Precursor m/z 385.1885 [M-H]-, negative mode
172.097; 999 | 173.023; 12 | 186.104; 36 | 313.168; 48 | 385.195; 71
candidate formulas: C20H26N4O4 (+1.0 ppm), C14H32Cl2N6O2 (-1.6 ppm), C10H24F2N10O4 (+2.0 ppm), C18H23FN8O (-5.5 ppm); 76 CHNOPSFCl formulas within 10 ppm
formula: C20H26N4O4
fragments: 313.168 C17H21N4O2-; 186.104 C11H12N3-; 172.097 C8H14NO3-
rdbe: 10
smiles: Cc1ccc(-n2nnc(CC(=O)N(CCC(=O)O)C3CCOCC3)c2C)cc1
instrument: Bruker timsTOF Pro 2
collision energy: 20 eV
ccs: 202.5
